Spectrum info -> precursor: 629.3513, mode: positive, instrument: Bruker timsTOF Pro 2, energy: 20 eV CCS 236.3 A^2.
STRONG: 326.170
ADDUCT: [2M+Na]+
NEUTRAL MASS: 303.1808
FORMULA: C14H21N7O
FRAGMENTS: 326.170 C14H21N7NaO+
